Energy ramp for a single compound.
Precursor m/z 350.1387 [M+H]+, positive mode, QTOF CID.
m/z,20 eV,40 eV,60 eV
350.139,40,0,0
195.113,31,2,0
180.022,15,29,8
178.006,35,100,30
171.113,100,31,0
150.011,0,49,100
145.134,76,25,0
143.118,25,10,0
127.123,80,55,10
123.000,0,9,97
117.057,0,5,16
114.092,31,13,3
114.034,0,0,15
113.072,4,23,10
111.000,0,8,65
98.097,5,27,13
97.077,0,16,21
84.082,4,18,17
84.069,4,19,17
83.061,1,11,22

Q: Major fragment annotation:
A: 171.113 C8H15N2O2+, 145.134 C7H17N2O+, 143.118 C7H15N2O+, 127.123 C7H15N2+, 114.092 C6H12NO+, 113.072 C5H9N2O+, 111.000 C6H4Cl+, 98.097 C6H12N+
Q: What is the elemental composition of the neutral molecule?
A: C16H20ClN5O2
Q: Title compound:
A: 1-{4-[1-(2-chlorophenyl)-1H-1,2,3-triazole-5-carbonyl]piperazin-1-yl}propan-2-ol
Q: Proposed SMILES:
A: CC(O)CN1CCN(C(=O)c2cnnn2-c2ccccc2Cl)CC1
